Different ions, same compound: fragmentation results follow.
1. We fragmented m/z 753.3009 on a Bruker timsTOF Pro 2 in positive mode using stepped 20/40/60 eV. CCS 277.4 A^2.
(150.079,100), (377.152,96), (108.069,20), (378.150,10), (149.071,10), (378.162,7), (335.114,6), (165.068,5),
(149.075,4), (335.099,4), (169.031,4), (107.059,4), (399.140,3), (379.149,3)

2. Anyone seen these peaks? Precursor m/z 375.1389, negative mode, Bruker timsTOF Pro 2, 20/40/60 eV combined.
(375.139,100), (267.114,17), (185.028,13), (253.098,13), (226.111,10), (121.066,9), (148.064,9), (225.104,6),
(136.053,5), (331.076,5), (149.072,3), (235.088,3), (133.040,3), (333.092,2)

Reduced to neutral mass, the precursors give 376.1468 from 753.3009 as [2M+H]+; 376.1462 from 375.1389 as [M-H]-.
Best-fit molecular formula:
C19H24N2O4S
Give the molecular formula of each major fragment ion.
from the [2M+H]+ precursor, 169.031 C8H9O2S+, 150.079 C8H10N2O+, 149.071 C8H9N2O+, 108.069 C6H8N2+, 107.059 C6H7N2+
Annotation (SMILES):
CCCOc1cc(C)c(C)cc1S(=O)(=O)Nc1ccc(NC(C)=O)cc1
